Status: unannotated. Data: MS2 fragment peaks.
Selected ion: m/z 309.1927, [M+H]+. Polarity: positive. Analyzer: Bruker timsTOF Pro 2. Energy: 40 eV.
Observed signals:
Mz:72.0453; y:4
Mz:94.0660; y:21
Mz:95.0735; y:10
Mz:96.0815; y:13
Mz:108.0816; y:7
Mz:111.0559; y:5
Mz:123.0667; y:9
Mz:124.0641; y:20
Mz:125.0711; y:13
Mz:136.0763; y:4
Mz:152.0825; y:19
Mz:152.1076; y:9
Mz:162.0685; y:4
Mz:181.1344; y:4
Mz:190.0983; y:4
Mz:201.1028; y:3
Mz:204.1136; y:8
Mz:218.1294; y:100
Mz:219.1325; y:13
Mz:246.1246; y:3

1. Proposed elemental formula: C15H24N4O3
2. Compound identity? 2-{3-hydroxy-1-[(2-methoxypyrimidin-4-yl)methyl]piperidin-3-yl}-N,N-dimethylacetamide
3. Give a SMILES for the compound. COc1nccc(CN2CCCC(O)(CC(=O)N(C)C)C2)n1
